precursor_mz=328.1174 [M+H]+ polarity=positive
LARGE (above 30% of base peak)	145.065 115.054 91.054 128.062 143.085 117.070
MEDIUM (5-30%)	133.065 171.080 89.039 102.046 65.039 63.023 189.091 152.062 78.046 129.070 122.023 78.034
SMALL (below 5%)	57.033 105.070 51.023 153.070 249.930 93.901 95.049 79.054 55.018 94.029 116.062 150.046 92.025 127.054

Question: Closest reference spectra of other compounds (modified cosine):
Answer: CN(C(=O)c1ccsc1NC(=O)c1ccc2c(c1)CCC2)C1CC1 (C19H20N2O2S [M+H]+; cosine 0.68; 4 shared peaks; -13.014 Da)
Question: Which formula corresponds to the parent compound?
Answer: C18H17NO5
Question: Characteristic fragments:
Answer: 91.054 = benzyl/tropylium
Question: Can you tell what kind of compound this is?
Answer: Nitrobenzenes
Question: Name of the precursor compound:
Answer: 3BDO
Question: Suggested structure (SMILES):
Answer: c1ccccc1CC1CC(COc2ccccc2[N+](=O)[O-])OC1=O
Question: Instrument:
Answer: Orbitrap ID-X, MSn scans merged into one pseudo-MS2
Question: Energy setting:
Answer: stepped or merged NCE 15/20/40/60
